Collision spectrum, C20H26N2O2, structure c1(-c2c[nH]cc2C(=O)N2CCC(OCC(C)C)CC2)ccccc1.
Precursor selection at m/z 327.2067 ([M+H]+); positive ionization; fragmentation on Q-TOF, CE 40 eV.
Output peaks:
84.0808 (170, C5H10N+), 115.0546 (90), 142.0657 (156, C10H8N+), 158.1544 (41, C9H20NO+), 170.0607 (999, C11H8NO+)
